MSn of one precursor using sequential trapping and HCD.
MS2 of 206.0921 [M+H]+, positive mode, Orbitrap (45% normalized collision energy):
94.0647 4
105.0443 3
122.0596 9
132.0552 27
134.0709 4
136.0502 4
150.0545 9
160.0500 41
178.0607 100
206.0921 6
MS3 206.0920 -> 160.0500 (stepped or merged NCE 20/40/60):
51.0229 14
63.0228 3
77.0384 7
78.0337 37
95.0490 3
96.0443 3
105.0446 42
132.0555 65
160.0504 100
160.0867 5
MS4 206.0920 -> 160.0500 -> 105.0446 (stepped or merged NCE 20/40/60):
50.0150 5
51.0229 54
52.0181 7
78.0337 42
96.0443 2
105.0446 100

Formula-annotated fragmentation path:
C10H12N3O2+ -(C2H6O)-> C8H6N3O+ -(C2HNO)-> C6H5N2+
Neutral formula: C10H11N3O2
Canonical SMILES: CCn1ncc2cc(C(=O)O)c(C)nc21
